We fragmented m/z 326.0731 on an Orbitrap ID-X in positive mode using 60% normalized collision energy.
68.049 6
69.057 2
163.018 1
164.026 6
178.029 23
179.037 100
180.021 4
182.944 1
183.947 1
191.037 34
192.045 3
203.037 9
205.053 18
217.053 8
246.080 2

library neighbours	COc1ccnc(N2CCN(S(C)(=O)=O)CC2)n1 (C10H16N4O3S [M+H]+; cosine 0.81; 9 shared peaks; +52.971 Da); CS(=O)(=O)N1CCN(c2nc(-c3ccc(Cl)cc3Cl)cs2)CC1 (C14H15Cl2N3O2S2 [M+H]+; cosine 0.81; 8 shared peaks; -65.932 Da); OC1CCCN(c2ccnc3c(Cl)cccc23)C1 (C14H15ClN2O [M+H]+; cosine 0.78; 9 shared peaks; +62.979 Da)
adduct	[M+H]+
neutral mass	325.0652
candidate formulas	C9H19ClF3N3S2 (-0.9 ppm), C14H16ClN3O2S (+2.0 ppm), C12H15N5O2S2 (-2.7 ppm), C19H13ClFNO (-3.5 ppm); 45 CHNOPSFCl formulas within 5 ppm
formula	C14H16ClN3O2S
precursor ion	C14H17ClN3O2S+
smiles	O=S(C)(=O)N1CCN(c2ccc3cc(Cl)ccc3n2)CC1
